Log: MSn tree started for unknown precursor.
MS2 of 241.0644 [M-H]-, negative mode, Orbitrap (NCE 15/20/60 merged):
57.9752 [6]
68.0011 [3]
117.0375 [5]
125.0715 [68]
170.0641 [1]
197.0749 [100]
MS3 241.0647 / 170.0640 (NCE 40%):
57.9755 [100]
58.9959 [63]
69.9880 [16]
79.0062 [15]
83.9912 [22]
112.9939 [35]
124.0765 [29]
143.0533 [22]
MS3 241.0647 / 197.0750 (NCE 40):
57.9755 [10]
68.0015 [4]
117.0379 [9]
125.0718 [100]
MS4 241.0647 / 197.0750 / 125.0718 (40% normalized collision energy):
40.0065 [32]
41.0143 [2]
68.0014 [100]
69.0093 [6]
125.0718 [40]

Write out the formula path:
C10H13N2O3S-, minus CO2 gives C9H13N2OS-
FORMULA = C10H14N2O3S
SMILES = CC(C)(C)C(=O)Nc1nc(CC(=O)O)cs1
